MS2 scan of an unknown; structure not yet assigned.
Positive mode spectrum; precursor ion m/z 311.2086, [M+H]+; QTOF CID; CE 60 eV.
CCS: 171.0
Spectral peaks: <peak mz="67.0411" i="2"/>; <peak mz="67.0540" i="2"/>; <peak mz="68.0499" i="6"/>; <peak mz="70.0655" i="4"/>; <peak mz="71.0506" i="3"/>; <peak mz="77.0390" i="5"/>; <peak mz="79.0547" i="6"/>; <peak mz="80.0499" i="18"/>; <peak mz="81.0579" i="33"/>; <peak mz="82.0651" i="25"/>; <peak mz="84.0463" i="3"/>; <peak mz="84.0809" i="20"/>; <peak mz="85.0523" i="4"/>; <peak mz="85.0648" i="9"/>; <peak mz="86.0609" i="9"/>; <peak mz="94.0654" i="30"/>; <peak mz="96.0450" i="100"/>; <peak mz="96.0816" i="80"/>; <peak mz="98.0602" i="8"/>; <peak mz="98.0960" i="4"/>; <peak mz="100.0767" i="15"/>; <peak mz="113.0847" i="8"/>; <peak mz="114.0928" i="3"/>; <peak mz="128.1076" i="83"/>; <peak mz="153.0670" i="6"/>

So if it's [M+H]+, the molecule itself is 311.2086 - 1.0073 = 310.2013 Da.
Exam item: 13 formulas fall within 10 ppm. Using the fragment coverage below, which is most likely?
C15H26N4O3 +2.7 ppm, 100%
C13H28F2N4S +3.4 ppm, 78%
C13H23FN8 -5.3 ppm, 90%
C9H27N8O2P +6.0 ppm, 66%
With C15H26N4O3, the peak at m/z 100.0767 becomes C5H10NO+; with C13H23FN8 it stays unassigned.
Result: C15H26N4O3 explains the most MS/MS signal at +2.7 ppm, RDBE 5.
Formulas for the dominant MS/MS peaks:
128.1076 C7H14NO+, loss of C8H13N3O2
96.0816 C6H10N+, loss of C9H17N3O3
96.0450 C5H6NO+, loss of C10H21N3O2
94.0654 C6H8N+, loss of C9H19N3O3
84.0809 C5H10N+, loss of C10H17N3O3
82.0651 C5H8N+, loss of C10H19N3O3
81.0579 C5H7N+, loss of C10H20N3O3
Hence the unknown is COC1CC(CN(C)Cc2cn(C)c(=O)n(C)c2=O)N(C)C1, corresponding to C15H26N4O3.
